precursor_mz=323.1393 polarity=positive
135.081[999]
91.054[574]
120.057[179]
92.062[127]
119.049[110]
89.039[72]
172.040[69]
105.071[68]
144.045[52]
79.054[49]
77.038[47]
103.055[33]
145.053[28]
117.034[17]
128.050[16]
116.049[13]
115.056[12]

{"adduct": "[M+H]+", "formula": "C19H18N2O3", "diagnostic_ions": "91.054 = benzyl/tropylium; 77.038 = phenyl", "smiles": "COc1ccc(CNC(=O)c2c[nH]c(=O)c3ccccc23)cc1C", "instrument": "Bruker timsTOF Pro 2", "collision_energy": "60 eV", "ccs": "183.9"}
